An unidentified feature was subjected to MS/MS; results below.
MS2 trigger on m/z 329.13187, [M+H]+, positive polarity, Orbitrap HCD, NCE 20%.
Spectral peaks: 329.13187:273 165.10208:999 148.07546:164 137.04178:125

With [M+H]+ as the ion type, we get M = 329.13187 - 1.0073 = 328.1246.
Elemental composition C18H20N2O2S (+0.1 ppm, RDBE 10), picked from 30 formulas within 5 ppm.
Interpreting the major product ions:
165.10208 C9H13N2O+, loss of C9H8OS
148.07546 C9H10NO+, loss of C9H11NOS
137.04178 C8H9S+, loss of C10H12N2O2
Here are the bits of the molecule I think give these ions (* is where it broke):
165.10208 *NN=Cc1ccc(C)c(OC)c1
148.07546 *N=Cc1ccc(C)c(OC)c1
137.04178 *CSc1ccccc1C
Everything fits c1ccc(SCC(=O)NN=Cc2ccc(C)c(OC)c2)c(C)c1, a C18H20N2O2S molecule.
